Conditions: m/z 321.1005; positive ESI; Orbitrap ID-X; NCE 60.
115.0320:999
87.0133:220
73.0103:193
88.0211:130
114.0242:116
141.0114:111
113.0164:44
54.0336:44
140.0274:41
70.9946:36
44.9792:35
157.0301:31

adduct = [M+H]+
candidate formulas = C8H19Cl2FN6O2 (+0.5 ppm), C13H18ClFN2O4 (-2.2 ppm), C14H16N4O3S (-3.4 ppm), C15H22Cl2O3 (-4.3 ppm); 35 CHNOPSFCl formulas within 5 ppm
formula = C14H16N4O3S
smiles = COc1cccc(C=NNC(=O)c2sc(N)nc2C)c1OC
